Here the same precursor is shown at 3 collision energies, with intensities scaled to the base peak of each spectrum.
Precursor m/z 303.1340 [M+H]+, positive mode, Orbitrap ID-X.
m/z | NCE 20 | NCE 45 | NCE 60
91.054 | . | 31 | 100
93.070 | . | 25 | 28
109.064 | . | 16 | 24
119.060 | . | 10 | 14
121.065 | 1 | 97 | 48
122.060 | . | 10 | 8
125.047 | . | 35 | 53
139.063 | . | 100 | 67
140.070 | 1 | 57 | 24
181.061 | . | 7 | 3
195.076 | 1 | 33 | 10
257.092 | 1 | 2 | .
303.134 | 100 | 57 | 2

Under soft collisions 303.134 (C16H19N2O4+) leads; under hard collisions 91.054 (C7H7+) leads.
- Determine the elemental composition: C16H18N2O4
- Connectivity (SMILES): COc1ccccc1CNC(=O)c1cc(=O)c(OC)cn1C
